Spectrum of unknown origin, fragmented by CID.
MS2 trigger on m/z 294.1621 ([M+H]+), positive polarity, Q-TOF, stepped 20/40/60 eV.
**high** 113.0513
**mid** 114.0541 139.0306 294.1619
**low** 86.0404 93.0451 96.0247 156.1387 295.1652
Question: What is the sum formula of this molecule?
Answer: C15H20FN3O2
Question: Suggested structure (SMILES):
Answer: N(C(=O)NCC1CCOC2(CCC2)C1)c1ccncc1F
